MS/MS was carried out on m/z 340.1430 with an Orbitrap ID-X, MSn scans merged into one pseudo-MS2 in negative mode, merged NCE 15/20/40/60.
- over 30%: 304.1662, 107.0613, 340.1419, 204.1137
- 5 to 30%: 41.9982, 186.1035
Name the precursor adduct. [M+Cl]-
Neutral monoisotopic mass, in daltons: 305.1739
MolecularFormula: C16H23N3O3
Write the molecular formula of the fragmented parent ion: C16H23ClN3O3-
Which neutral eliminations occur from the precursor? ClH (hydrogen chloride) to 304.1662
Characteristic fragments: 41.9982 = cyanate
Structure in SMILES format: CC(C)(C)OC(=O)N1CCC(C(=O)Nc2ccccc2N)C1
